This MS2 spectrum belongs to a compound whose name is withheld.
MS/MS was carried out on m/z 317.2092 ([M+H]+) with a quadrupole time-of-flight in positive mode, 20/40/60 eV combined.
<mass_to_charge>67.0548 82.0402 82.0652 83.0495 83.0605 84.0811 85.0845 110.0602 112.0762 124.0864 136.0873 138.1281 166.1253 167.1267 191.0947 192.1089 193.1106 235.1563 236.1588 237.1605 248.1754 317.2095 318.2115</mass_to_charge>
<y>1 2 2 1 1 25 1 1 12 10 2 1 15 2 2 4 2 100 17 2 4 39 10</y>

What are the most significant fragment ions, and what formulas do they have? 235.1563 C12H19N4O+; 166.1253 C10H16NO+; 124.0864 C6H10N3+; 112.0762 C6H10NO+; 84.0811 C5H10N+
Which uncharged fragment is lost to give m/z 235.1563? C4H6N2
Deduce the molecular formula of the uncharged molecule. C16H24N6O
Deduced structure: Cc1cnn(CC2CCCN2C(=O)C(C(C)C)n2cncn2)c1
